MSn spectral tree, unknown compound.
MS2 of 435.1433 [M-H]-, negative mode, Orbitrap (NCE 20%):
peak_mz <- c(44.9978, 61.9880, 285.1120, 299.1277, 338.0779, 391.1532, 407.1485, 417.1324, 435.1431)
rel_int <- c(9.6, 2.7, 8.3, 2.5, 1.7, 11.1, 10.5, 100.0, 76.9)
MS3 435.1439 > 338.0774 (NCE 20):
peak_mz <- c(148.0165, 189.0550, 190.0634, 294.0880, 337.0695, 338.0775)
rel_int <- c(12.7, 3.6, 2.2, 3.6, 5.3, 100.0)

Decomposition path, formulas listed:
C25H23O7- -(C6H9O)-> C19H14O6-
- State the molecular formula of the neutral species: C25H24O7
- Which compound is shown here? Erysenegalensein J
- In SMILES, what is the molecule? CC(C)=CCc1c2c(c(O)c3c1OC1Oc4cc(O)ccc4C1(O)C3=O)C=CC(C)(C)O2
- Name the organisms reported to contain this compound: Erythrina senegalensis
